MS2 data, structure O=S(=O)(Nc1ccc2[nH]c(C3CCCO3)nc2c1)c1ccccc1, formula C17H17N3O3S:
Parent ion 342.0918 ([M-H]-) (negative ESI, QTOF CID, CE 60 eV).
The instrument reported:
mz,intensity
63.9631,17
77.0406,54
93.0356,28
141.0018,100
156.0558,5
157.0634,24
171.0808,4
207.0798,2
232.0886,6
233.0923,3
233.0966,6
246.1065,2
Collision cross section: 186.4
